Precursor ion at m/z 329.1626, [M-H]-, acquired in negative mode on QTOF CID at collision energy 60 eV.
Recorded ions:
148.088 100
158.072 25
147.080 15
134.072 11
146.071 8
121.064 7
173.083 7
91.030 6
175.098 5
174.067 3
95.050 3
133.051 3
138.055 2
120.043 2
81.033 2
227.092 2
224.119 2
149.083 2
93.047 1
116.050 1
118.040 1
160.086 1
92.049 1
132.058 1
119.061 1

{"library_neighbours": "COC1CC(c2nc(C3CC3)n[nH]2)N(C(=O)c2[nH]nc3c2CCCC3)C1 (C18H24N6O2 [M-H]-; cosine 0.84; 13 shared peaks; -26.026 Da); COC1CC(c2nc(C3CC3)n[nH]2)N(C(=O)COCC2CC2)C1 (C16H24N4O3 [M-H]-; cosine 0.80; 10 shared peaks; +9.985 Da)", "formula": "C17H22N4O3", "precursor_ion": "C17H21N4O3-", "fragments": "158.072 C9H8N3-; 148.088 C8H10N3-; 134.072 C7H8N3-", "groups": "amide; methoxy; pyrrolidine; furan", "smiles": "O(C)C1CC(c2nc(C3CC3)n[nH]2)N(C(=O)c2ccoc2CC)C1", "name": "3-cyclopropyl-5-[(2S,4R)-1-(2-ethylfuran-3-carbonyl)-4-methoxypyrrolidin-2-yl]-1H-1,2,4-triazole"}
